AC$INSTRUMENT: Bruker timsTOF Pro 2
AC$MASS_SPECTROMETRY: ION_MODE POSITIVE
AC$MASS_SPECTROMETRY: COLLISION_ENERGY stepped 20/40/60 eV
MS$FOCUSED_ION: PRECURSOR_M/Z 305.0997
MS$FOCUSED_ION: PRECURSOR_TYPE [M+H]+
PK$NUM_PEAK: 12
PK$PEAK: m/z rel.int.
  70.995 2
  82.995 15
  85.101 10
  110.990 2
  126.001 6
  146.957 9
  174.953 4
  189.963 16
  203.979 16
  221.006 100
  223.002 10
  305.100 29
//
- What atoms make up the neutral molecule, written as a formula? C12H20N2O3S2
- Present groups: amide; sulfonamide; thiophene
- SMILES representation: CNS(=O)(=O)c1csc(C(=O)NC(C)C(C)(C)C)c1
